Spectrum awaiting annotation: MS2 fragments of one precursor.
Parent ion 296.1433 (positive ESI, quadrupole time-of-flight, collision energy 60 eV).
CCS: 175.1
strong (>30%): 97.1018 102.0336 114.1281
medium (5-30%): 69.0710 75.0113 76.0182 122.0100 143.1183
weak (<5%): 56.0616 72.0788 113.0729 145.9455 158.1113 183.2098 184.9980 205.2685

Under [M+H]+, neutral M equals 296.1433 - 1.0073 = 295.1360 Da.
Formula: C14H21N3O2S, +2.0 ppm, RDBE 6 (one of 22 candidates at 10 ppm).
Fragment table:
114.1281 C7H16N+, loss of C7H6N2O2S
102.0336 C7H4N+, loss of C7H18N2O2S
97.1018 C7H13+, loss of C7H9N3O2S
Which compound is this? N-(1-amino-2,4-dimethylpentan-2-yl)-4-cyanobenzene-1-sulfonamide, C14H21N3O2S, SMILES CC(C)CC(C)(CN)NS(=O)(=O)c1ccc(C#N)cc1.
